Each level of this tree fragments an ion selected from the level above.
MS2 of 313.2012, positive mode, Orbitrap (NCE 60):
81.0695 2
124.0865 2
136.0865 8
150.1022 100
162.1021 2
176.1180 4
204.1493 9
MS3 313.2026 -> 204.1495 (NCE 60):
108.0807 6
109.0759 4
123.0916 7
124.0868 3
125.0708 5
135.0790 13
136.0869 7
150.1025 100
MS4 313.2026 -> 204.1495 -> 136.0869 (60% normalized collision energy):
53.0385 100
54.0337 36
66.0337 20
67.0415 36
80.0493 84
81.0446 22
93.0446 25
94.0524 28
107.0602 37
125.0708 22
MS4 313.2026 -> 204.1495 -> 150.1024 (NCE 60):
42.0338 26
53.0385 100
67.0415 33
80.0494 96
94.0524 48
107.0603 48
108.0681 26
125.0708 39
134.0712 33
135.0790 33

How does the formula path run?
C18H25N4O+ -(C6H7NO)-> C12H18N3+ -(C5H8)-> C7H10N3+
C18H25N4O+ -(C6H7NO)-> C12H18N3+ -(C4H6)-> C8H12N3+
- Which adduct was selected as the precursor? [M+H]+
- Proposed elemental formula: C18H24N4O
- Output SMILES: c1cnc(C)cc1OCC1CCCN(c2ncc(CC)cn2)C1
